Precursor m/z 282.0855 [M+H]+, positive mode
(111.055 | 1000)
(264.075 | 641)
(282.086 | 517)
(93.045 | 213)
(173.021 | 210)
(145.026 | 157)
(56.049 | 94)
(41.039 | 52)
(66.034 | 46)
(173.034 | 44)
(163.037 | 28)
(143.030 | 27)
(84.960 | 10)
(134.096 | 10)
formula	C13H10F3N3O
fragments	264.075 C13H9F3N3+; 173.021 C8H4F3O+; 145.026 C7H4F3+; 93.045 C5H5N2+
neutral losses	H2O (water) to 264.075
smiles	Nc1ccc(NC(=O)c2ccc(C(F)(F)F)cc2)nc1
name	TFAP
instrument	Orbitrap ID-X
collision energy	stepped or merged NCE 20/30/60
